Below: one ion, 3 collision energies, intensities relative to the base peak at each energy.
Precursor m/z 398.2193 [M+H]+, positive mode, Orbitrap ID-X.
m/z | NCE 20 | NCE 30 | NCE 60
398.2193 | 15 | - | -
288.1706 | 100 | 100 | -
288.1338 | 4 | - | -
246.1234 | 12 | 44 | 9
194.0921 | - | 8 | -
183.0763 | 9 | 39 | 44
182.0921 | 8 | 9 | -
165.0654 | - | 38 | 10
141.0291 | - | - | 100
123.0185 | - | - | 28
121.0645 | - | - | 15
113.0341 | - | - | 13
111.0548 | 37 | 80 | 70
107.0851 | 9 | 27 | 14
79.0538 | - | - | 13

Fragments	288.1706 C16H22N3O2+, 246.1234 C13H16N3O2+, 165.0654 C8H9N2O2+, 123.0185 C5H3N2O2+, 121.0645 C8H9O+, 111.0548 C5H7N2O+, 107.0851 C8H11+, 79.0538 C6H7+
Formula	C21H27N5O3
Smiles	Cc1cnc(OCC23CCCC2CN(C(=O)c2ccc(=O)n(C(C)C)n2)C3)nc1
